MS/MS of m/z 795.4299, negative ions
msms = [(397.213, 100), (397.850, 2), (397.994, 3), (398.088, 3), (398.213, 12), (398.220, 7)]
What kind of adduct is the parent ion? [2M-H]-
Which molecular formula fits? C23H30N2O4
Q: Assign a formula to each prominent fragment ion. 397.213 C23H29N2O4-
MS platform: Bruker timsTOF Pro 2
Energy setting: 40 eV
CCS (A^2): 280.1
